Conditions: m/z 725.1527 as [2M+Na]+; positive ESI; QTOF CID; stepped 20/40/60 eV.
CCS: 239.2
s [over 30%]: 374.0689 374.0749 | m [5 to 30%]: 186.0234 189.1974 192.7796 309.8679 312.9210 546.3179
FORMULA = C16H18ClN3O2S
